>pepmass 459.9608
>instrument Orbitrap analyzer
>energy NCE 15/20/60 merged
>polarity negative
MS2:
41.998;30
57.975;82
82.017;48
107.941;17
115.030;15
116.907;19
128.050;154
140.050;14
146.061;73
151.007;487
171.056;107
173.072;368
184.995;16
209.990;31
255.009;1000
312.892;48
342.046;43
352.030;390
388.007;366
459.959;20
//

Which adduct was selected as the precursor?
[M-H]-
What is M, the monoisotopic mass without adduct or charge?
460.9690
Formula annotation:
C18H15Cl4N3OS
Contained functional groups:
amide, aniline nitrogen, benzene ring, aryl chloride
What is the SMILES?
O=C(C=Cc1ccccc1)NC(NC(=S)Nc1ccc(Cl)cc1)C(Cl)(Cl)Cl
